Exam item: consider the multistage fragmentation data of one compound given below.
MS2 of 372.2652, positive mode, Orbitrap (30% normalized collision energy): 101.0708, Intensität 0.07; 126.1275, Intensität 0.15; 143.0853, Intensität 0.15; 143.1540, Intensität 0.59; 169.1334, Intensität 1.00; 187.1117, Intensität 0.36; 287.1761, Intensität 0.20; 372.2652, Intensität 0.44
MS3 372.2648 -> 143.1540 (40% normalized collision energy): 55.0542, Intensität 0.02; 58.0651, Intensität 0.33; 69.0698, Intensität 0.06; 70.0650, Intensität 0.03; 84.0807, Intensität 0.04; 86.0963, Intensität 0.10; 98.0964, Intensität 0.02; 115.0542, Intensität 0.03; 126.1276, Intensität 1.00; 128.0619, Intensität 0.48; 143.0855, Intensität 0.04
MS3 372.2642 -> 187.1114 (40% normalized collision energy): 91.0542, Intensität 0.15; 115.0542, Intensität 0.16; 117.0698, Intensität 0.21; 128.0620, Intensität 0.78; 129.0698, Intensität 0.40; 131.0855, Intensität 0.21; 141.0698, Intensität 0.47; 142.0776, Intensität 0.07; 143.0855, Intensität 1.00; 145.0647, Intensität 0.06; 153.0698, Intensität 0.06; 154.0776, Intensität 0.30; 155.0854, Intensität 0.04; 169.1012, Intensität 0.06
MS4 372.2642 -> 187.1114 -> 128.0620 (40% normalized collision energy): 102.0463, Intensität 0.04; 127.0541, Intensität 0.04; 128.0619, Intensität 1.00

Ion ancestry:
C22H34N3O2+ -(C14H15NO2)-> C8H19N2+
C22H34N3O2+ -(C9H19N3O)-> C13H15O+ -(C3H7O)-> C10H8+
Note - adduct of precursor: [M+H]+
Q: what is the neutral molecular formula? C22H33N3O2
Resolved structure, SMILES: CC(CN1CCCCC1)NC(=O)NC1c2ccccc2CC12CCOCC2
